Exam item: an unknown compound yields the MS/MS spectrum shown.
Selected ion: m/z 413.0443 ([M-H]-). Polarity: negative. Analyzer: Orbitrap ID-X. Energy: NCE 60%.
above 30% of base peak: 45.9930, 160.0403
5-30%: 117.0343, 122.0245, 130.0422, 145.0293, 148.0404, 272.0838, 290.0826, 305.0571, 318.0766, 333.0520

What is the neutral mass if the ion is [M-H]-? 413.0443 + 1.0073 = 414.0516 Da.
Formula: C19H14N2O7S, -1.4 ppm, RDBE 14 (one of 148 candidates at 5 ppm).
Sub-formulas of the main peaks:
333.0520 C18H9N2O5-, loss of CH4O2S
318.0766 C19H12NO4-, loss of HNO3S
160.0403 C9H6NO2-, loss of C10H7NO5S
145.0293 C9H5O2-, loss of C10H8N2O5S
122.0245 C6H4NO2-, loss of C13H9NO5S
117.0343 C8H5O-, loss of C11H8N2O6S
45.9930 NO2-, loss of C19H13NO5S
It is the C19H14N2O7S compound drawn as O=S1(=O)CC(=Cc2ccc([N+](=O)[O-])cc2)C(=O)C(=Cc2ccc([N+](=O)[O-])cc2)C1.
